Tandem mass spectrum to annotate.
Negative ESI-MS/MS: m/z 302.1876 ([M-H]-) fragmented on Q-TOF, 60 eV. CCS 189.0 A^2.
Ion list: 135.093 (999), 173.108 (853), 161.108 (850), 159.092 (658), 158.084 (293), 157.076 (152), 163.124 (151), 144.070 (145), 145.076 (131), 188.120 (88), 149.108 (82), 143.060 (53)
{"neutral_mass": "303.1947", "precursor_ion": "C17H24N3O2-", "fragments": "173.108 C11H13N2-, 161.108 C10H13N2-, 135.093 C8H11N2-", "formula": "C17H25N3O2", "rdbe": "7", "groups": "carboxylic acid; tertiary amine; pyrimidine", "smiles": "CC(C)(C)c1ncc2c(n1)CCN(CC1(CC(=O)O)CC1)C2", "name": "2-[1-({2-tert-butyl-5H,6H,7H,8H-pyrido[4,3-d]pyrimidin-6-yl}methyl)cyclopropyl]acetic acid"}
